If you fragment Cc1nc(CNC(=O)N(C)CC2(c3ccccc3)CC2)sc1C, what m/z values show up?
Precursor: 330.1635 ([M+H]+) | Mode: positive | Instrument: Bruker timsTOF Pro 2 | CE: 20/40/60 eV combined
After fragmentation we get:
ABUNDANT [above 30% of base peak]: 126.038 [C6H8NS+] 131.086 [C10H11+] 162.128 [C11H16N+] 169.044 [C7H9N2OS+]. LESS ABUNDANT [5-30%]: 86.019 91.055 [C7H7+] 103.055 [C8H7+] 330.164 [C18H24N3OS+]. LOW ABUNDANCE [below 5%]: 85.011 116.063 [C9H8+] 129.071 [C10H9+] 188.108 [C12H14NO+].
CCS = 174.5
